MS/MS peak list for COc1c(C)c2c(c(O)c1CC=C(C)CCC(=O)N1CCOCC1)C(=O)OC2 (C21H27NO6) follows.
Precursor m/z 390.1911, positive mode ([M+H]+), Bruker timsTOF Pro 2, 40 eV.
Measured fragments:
mass/charge:
88.076, 114.056, 159.045, 177.055, 184.134, 195.066, 207.066, 275.128, 285.113, 303.124
relative abundance:
23, 3, 26, 3, 8, 6, 100, 3, 7, 2
label:
C4H10NO+, C5H8NO2+, C10H7O2+, C10H9O3+, C10H18NO2+, C10H11O4+, C11H11O4+, C16H19O4+, C17H17O4+, C17H19O5+
Collision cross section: 185.5
